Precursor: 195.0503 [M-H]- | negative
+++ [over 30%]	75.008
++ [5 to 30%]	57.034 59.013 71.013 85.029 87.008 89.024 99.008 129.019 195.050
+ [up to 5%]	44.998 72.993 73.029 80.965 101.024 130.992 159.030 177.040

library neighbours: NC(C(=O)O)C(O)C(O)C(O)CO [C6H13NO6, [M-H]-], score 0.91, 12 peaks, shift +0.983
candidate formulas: C7H11ClF2N2 (-1.6 ppm), C5H7F3N4O (+1.9 ppm), C7H13FO3S (+3.2 ppm), C6H12O7 (-3.7 ppm)
formula: C6H12O7
precursor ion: C6H11O7-
np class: Carbohydrates; Saccharides; Monosaccharides
groups: carboxylic acid; alcohol
smiles: O=C(O)C(O)C(O)C(O)C(O)CO
name: gluconic acid
reported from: Escherichia coli, Arabidopsis thaliana, Vicia faba and 5 more
instrument: Orbitrap ID-X
collision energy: NCE 30
